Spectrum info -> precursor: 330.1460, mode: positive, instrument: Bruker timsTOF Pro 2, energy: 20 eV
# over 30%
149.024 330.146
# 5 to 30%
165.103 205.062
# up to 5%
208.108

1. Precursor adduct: [M+H]+
2. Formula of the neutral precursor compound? C17H19N3O4
3. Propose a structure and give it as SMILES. C1CC(Cc2nnc(C)o2)CC1NC(=O)c1ccc2c(c1)OCO2
